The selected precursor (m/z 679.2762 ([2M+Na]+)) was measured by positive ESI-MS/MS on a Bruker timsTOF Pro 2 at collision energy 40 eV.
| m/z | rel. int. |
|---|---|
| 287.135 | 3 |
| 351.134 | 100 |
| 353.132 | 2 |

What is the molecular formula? C13H23F3N2O2S.
